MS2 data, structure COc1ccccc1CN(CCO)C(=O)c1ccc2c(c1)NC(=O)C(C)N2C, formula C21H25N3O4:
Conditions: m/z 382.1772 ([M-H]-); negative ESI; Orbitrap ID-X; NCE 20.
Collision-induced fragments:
mz,intensity,formula
382.1788,100,C21H24N3O4-
354.1459,2,C19H20N3O4-
276.1358,9,C14H18N3O3-
219.0778,7,C11H11N2O3-
